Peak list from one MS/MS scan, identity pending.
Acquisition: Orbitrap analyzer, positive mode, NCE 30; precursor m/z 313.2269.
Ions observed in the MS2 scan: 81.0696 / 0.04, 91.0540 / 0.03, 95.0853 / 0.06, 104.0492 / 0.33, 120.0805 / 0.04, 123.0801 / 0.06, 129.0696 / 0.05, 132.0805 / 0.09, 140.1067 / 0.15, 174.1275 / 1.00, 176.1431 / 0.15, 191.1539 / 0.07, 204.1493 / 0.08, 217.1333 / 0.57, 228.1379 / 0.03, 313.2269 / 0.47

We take [M+H]+, so the intact neutral weighs 313.2269 - 1.0073 = 312.2196 Da.
For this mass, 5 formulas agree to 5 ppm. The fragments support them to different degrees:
C10H26F2N8O -0.4 ppm, 48%
C20H28N2O -1.7 ppm, 97%
C12H30ClFN6 -2.6 ppm, 1%
C13H25FN8 +3.2 ppm, 69%
m/z 140.1067: C8H14NO+ (C20H28N2O); unassigned (C13H25FN8).
Result: C20H28N2O explains the most MS/MS signal at -1.7 ppm, RDBE 8.
Reading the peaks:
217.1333 C13H17N2O+, loss of C7H12
191.1539 C12H19N2+, loss of C8H10O
176.1431 C12H18N+, loss of C8H11NO
174.1275 C12H16N+, loss of C8H13NO
140.1067 C8H14NO+, loss of C12H15N
132.0805 C9H10N+, loss of C11H19NO
123.0801 C8H11O+, loss of C12H18N2
104.0492 C7H6N+, loss of C13H23NO
95.0853 C7H11+, loss of C13H18N2O
Structure: CCCCCC(=NNC(=O)C1C2CCCCC21)c1ccccc1 (C20H28N2O).
